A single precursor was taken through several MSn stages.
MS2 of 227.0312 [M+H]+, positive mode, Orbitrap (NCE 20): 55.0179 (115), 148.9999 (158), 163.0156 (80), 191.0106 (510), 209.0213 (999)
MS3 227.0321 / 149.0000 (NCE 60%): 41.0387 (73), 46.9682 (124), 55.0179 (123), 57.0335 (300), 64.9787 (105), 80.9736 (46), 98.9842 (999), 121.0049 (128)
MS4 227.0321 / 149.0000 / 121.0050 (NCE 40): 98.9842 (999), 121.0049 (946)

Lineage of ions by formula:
C6H12O7P+, minus C2H6O3 gives C4H6O4P+, minus CO gives C3H6O3P+
Q: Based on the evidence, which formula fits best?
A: C6H11O7P
Q: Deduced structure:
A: C(C(CCC(=O)O)C(=O)O)P(=O)(O)O
Q: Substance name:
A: 2-(phosphonomethyl)pentanedioic acid
